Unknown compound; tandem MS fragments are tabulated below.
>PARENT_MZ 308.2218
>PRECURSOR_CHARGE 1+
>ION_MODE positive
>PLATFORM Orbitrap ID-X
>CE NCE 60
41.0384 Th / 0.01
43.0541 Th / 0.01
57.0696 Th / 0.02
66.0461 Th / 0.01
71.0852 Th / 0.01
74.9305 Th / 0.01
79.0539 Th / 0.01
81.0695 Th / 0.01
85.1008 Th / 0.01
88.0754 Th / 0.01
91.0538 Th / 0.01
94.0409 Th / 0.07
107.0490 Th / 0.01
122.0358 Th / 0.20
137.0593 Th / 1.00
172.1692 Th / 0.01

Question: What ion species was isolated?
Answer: [M+H]+
Question: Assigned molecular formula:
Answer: C18H29NO3
Question: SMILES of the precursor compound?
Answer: CCCCCCCCCC(=O)NCc1ccc(O)c(OC)c1
Question: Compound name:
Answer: n-vanillyldecanamide
Question: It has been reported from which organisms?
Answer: Capsicum annuum
